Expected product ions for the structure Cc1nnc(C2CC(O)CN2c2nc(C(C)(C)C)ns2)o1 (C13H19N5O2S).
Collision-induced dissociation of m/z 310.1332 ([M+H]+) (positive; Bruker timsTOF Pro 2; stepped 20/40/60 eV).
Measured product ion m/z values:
strong (>30%): 226.102 [C10H16N3OS+] 310.134 [C13H20N5O2S+]
medium (5-30%): 125.018 [C5H5N2S+] 198.107 [C9H16N3S+] 208.091 [C10H14N3S+]
weak (<5%): 88.022 143.028 170.076 [C7H12N3S+]
CCS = 170.2
